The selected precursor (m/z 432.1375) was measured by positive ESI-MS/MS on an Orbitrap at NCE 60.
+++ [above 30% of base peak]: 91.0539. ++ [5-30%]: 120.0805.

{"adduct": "[M+H]+", "neutral_mass": "431.1304", "candidate_formulas": "C24H21N3O3S (-0.3 ppm), C14H19F2N9O3S (+0.6 ppm), C11H26ClN9O3S2 (+3.2 ppm), C15H21N5O10 (+3.2 ppm), C14H22FN9O2S2 (-4.6 ppm); 108 CHNOPSFCl formulas within 5 ppm", "formula": "C24H21N3O3S", "groups": "amide, tertiary amine, nitrile, benzene ring, thiophene", "smiles": "N#Cc1c(NC(=O)C2COc3ccccc3O2)sc2c1CCN(Cc1ccccc1)C2"}
